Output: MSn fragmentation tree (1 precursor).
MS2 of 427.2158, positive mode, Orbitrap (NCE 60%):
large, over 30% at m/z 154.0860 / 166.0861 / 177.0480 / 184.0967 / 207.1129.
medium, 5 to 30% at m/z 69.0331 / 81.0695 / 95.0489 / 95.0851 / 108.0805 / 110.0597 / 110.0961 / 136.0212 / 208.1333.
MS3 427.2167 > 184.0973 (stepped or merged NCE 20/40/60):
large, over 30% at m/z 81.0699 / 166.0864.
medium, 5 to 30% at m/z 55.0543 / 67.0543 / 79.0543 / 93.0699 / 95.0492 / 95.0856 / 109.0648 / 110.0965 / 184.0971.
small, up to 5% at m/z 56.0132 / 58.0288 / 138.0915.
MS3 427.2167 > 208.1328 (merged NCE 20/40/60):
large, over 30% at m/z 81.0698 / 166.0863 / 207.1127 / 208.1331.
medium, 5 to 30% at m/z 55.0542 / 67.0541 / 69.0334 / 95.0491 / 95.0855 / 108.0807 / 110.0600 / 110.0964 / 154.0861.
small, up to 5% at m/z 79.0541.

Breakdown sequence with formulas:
C23H31N4O2S+ -(C11H13N3S)-> C12H18NO2+
Precursor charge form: [M+H]+. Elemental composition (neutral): C23H30N4O2S. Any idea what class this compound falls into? Organoheterocyclic compounds > Diazinanes > Piperazines. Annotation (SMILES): O=C1C2CCCCC2C(=O)N1CCCCN1CCN(c2nsc3ccccc23)CC1. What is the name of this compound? Perospirone.
